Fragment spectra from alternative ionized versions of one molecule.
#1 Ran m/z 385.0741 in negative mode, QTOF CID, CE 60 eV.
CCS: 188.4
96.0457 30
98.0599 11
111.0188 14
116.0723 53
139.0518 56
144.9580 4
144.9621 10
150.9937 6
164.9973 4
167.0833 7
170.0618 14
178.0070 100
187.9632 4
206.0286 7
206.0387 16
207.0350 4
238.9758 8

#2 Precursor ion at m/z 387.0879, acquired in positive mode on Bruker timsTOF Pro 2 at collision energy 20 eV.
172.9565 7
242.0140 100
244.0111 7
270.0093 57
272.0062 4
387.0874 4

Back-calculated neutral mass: 386.0814 from 385.0741 as [M-H]-, 386.0806 from 387.0879 as [M+H]+.
Question: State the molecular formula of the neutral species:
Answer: C17H20Cl2N2O4
Question: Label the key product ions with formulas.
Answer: from the [M-H]- precursor, 206.0387 C11H9ClNO-; 178.0070 C9H5ClNO-; 139.0518 C6H7N2O2-; 116.0723 C5H10NO2-; 96.0457 C5H6NO-
Question: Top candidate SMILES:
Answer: CC(CCC(=O)O)NC(=O)C1CCCN1C(=O)c1cc(Cl)cc(Cl)c1
